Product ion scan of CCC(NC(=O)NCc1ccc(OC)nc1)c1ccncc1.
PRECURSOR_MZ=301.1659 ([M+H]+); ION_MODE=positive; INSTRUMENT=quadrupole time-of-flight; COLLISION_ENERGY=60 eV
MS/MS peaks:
mz,intensity,formula
79.042,100,C5H5N+
80.050,47,C5H6N+
107.061,73,C6H7N2+
108.046,24,C6H6NO+
134.049,34,C7H6N2O+
135.093,22,C8H11N2+
